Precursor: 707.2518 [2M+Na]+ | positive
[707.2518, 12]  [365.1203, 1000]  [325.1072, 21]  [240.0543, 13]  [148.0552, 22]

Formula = C15H17F3N4O2
Name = 3-(2,2-difluoroethyl)-1-[1-(3-fluorophenyl)-5-methyl-1H-pyrazol-3-yl]-3-(2-hydroxyethyl)urea
Smiles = Cc1cc(NC(=O)N(CCO)CC(F)F)nn1-c1cccc(F)c1
Instrument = Bruker timsTOF Pro 2
Collision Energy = stepped 20/40/60 eV
Ccs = 244.5
